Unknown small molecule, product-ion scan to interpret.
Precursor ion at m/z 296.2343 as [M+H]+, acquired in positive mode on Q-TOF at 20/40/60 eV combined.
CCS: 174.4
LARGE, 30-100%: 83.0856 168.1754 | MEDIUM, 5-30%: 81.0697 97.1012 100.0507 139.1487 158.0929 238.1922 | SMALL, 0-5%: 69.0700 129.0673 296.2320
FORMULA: C16H29N3O2
RDBE: 4
SMILES: n1c(C(C)OC)noc1CNC1CCCCC1C(C)(C)C
